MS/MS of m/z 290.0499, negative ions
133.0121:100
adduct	[M-H]-
neutral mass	291.0565
formula	C14H13NO4S
fragments	133.0121 C8H5S-
smiles	O=C(O)C1CN(C(=O)c2csc3ccccc23)CCO1
instrument	Bruker timsTOF Pro 2
collision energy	40 eV
ccs	166.6
